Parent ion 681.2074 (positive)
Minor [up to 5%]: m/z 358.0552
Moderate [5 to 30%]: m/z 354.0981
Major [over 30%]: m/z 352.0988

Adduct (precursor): [2M+Na]+. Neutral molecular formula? C18H19NO3S. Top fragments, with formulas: 352.0988 C18H19NNaO3S+. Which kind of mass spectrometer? Bruker timsTOF Pro 2. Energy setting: 20 eV. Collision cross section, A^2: 255.8.
